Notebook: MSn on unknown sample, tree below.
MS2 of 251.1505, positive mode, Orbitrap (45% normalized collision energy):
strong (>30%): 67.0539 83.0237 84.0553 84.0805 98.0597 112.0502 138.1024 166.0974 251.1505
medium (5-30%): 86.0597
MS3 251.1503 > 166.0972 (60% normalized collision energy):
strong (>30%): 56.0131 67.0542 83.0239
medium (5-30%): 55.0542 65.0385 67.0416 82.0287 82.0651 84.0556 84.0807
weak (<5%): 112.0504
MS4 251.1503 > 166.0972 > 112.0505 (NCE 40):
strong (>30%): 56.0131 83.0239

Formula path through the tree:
C12H19N4O2+ -(C4H7NO)-> C8H12N3O+ -(C4H6)-> C4H6N3O+
Q: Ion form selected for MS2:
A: [M+H]+
Q: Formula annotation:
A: C12H18N4O2
Q: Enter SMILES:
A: Cc1nnc(N2CCCC(N3CCCC3=O)C2)o1
